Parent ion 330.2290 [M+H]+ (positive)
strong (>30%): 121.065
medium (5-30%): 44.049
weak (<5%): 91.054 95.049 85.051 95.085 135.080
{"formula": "C18H27N5O", "smiles": "COc1ccc(C2(CNC(C)c3nnnn3C)CCCCC2)cc1", "instrument": "Orbitrap ID-X", "collision_energy": "NCE 60"}
